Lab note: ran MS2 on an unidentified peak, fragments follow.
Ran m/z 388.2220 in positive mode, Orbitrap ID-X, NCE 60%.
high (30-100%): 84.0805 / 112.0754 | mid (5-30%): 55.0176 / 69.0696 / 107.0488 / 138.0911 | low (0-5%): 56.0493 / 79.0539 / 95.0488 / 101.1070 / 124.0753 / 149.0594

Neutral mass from [M+H]+: 388.2220 - 1.0073 = 387.2147 Da.
Mass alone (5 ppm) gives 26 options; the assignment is C21H29N3O4, error -2.8 ppm, RDBE 9.
Annotated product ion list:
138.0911 C8H12NO+, loss of C13H18N2O3
112.0754 C6H10NO+, loss of C15H20N2O3
107.0488 C7H7O+, loss of C14H23N3O3
84.0805 C5H10N+, loss of C16H20N2O4; tetrahydropyridinium (piperidine type)
69.0696 C5H9+, loss of C16H21N3O4
56.0493 C3H6N+, loss of C18H24N2O4
55.0176 C3H3O+, loss of C18H27N3O3
The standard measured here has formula C21H29N3O4 and structure CC1(C)C(=O)NCCN1C(=O)C1CCCN(C(=O)CCOc2ccccc2)C1.
